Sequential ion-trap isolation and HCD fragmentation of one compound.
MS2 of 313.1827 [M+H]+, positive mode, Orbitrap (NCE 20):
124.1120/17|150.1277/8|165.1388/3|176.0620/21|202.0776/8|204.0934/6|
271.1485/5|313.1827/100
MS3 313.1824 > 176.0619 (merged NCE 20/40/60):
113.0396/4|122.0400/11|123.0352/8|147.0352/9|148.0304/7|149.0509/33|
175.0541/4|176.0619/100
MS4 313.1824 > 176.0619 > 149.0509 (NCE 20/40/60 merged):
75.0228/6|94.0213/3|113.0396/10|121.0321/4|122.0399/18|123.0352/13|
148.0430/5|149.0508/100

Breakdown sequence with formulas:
C18H22FN4+ -(C9H15N)-> C9H7FN3+ -(CHN)-> C8H6FN2+
From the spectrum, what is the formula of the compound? C18H21FN4. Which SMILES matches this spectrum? Fc1ccc2ncnc(N3CC(N4CC5CCCC5C4)C3)c2c1.
